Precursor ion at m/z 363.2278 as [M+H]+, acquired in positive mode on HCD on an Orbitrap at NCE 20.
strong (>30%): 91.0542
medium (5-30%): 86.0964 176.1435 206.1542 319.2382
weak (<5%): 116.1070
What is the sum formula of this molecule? C20H30N2O4
Peak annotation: 206.1542 C13H20NO+; 176.1435 C12H18N+; 91.0542 C7H7+
Are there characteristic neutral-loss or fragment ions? 91.0542 = benzyl/tropylium; 86.0964 = leucine/isoleucine immonium
Which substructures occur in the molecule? amide; aldehyde; carbamate; benzene ring
Structure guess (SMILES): C(C)(CC)C(NC(=O)OCc1ccccc1)C(=O)NC(C=O)CC(C)C
Proposed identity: Z-Ile-Leu-aldehyde
